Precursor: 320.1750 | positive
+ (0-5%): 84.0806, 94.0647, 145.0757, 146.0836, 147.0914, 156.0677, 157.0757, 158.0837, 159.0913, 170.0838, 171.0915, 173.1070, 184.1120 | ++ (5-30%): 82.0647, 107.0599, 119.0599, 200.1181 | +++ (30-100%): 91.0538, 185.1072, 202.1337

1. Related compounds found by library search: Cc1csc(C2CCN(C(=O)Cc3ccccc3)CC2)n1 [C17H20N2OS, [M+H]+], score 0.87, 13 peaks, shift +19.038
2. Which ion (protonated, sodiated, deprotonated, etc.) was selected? [M+H]+
3. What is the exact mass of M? 319.1685
4. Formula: C20H21N3O
5. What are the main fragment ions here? 202.1337 C12H16N3+; 200.1181 C12H14N3+; 185.1072 C12H13N2+; 171.0915 C11H11N2+; 159.0913 C10H11N2+; 119.0599 C7H7N2+; 91.0538 C7H7+; 82.0647 C5H8N+
6. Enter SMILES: O=C(Cc1ccccc1)N1CCC(c2nc3ccccc3[nH]2)CC1
7. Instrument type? Orbitrap ID-X
8. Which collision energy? NCE 60
